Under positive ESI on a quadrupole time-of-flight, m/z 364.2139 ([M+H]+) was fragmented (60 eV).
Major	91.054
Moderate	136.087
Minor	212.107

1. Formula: C21H25N5O
2. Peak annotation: 136.087 C7H10N3+; 91.054 C7H7+
3. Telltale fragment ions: 91.054 = benzyl/tropylium
4. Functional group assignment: amide; benzene ring
5. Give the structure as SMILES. Cc1cc(C(=O)NCCc2nnc3n2CCC3)c(C)n1Cc1ccccc1
